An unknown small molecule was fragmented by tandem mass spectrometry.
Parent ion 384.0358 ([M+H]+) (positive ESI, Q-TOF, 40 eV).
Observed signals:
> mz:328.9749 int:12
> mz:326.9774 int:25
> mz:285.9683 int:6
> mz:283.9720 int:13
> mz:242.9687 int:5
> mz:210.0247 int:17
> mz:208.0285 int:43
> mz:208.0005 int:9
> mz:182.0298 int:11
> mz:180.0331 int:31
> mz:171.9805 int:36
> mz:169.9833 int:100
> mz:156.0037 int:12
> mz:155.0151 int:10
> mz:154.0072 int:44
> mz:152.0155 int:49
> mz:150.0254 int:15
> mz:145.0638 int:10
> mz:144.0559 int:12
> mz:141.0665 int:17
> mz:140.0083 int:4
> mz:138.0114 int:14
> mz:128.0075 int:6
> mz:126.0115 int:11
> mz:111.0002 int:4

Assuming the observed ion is [M+H]+, M is 384.0358 - 1.0073 = 383.0285 Da.
Within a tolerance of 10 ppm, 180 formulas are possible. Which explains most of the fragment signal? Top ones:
C11H15ClN3O8P 0.0 ppm, 97%
C16H9ClF3N3O3 +0.2 ppm, 97%
C11H9N7O7S +0.3 ppm, 97%
C15H9F3N3O4P +0.6 ppm, 98%
C14H14ClN5O2S2 +2.0 ppm, 97%
C14H14ClN5O2S2 and C15H9F3N3O4P explain the fragments about equally well. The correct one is C14H14ClN5O2S2 (+2.0 ppm, RDBE 10).
Which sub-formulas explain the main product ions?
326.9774 C11H8ClN4O2S2+, loss of C3H7N
283.9720 C10H7ClN3OS2+, loss of C4H8N2O
208.0005 C8H6N3S2+, loss of C6H9ClN2O2
141.0665 C6H9N2O2+, loss of C8H6ClN3S2
111.0002 C6H4Cl+, loss of C8H11N5O2S2
With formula C14H14ClN5O2S2, the structure that explains the spectrum is C=CCNC(=O)NC(=O)CSc1nnc(Nc2ccccc2Cl)s1.
